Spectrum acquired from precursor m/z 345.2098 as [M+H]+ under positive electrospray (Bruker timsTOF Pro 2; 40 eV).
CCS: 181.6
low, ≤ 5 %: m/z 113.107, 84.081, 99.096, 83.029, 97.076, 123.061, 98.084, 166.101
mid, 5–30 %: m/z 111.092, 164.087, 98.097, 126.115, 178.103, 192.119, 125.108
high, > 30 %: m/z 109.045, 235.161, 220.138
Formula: C19H25FN4O
Smiles: CC1CN(Cc2ccc(F)cc2)CCN1C(C)c1nc(C2CC2)no1
